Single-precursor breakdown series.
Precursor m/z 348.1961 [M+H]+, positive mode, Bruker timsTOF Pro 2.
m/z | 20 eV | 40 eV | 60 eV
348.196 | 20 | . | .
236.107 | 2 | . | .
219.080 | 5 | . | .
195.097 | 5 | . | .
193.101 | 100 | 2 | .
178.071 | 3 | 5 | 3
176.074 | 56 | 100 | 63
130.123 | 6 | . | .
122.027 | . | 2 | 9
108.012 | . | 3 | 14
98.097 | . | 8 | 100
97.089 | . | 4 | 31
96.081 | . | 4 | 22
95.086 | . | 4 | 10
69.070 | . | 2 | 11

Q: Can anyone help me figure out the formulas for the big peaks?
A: 176.074 C7H14NO2S+, 108.012 C2H6NO2S+, 98.097 C6H12N+, 97.089 C6H11N+, 96.081 C6H10N+, 69.070 C5H9+
Q: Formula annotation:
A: C15H29N3O4S
Q: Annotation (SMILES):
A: CS(=O)(=O)N1CCC(CNC(=O)NC2CCC(CO)CC2)CC1
